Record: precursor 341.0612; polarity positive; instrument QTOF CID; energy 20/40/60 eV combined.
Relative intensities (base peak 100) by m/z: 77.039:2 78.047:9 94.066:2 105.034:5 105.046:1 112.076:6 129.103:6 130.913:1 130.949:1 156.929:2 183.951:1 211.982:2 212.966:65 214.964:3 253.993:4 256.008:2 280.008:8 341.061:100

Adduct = [M+H]+
Formula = C13H17BrN4O2
Smiles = O=C(c1[nH]nc(C2CC2)c1Br)N1CCOC2CNCC21
Name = 5-[(4aR,7aS)-octahydropyrrolo[3,4-b][1,4]oxazine-4-carbonyl]-4-bromo-3-cyclopropyl-1H-pyrazole
